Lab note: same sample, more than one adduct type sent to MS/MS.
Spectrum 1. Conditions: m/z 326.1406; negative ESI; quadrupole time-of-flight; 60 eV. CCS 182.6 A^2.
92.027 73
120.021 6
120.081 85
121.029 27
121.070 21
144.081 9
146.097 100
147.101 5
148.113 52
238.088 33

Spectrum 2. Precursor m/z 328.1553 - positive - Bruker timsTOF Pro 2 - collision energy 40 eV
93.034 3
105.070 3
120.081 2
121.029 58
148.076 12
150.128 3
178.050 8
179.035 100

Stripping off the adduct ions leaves 327.1479 from 326.1406 as [M-H]-; 327.1480 from 328.1553 as [M+H]+.
- So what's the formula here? C19H21NO4
- Fragmentation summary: from the [M+H]+ precursor, 179.035 C9H7O4+; 178.050 C9H8NO3+; 148.076 C9H10NO+; 121.029 C7H5O2+; 105.070 C8H9+
- Elucidated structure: CCN(C(=O)c1ccc(OCC(=O)O)cc1)c1cc(C)cc(C)c1
